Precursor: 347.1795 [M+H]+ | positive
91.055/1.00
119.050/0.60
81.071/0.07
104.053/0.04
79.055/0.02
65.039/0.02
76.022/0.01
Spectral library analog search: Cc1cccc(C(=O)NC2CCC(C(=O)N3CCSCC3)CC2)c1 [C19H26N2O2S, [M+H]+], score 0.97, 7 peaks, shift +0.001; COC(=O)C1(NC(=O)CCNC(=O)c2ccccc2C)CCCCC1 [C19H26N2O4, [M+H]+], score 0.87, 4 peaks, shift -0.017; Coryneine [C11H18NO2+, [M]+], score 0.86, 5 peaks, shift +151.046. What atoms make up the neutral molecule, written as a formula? C19H26N2O2S. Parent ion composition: C19H27N2O2S+. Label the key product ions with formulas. 119.050 C8H7O+; 104.053 C4H10NS+; 91.055 C7H7+; 81.071 C6H9+. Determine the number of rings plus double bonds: 8. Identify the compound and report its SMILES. c1cc(C(=O)NC2CCC(C(=O)N3CCSCC3)CC2)ccc1C. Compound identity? 4-methyl-N-[4-(thiomorpholine-4-carbonyl)cyclohexyl]benzamide. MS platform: Bruker timsTOF Pro 2. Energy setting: 60 eV. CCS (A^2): 189.2.
